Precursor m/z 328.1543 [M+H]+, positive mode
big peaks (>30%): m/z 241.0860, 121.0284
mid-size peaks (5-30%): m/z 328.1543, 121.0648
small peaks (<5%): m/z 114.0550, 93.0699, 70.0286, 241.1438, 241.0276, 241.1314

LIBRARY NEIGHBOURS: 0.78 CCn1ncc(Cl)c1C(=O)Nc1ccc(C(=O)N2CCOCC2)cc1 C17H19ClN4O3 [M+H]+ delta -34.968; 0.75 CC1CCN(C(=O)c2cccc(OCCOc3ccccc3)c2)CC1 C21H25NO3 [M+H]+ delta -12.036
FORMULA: C19H21NO4
FRAGMENTS: 241.0860 C15H13O3+, 121.0648 C8H9O+, 121.0284 C7H5O2+
SMILES: O=C(c1ccc(OCCOc2ccccc2)cc1)N1CCOCC1
INSTRUMENT: Orbitrap ID-X
COLLISION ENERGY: 30% (normalized)
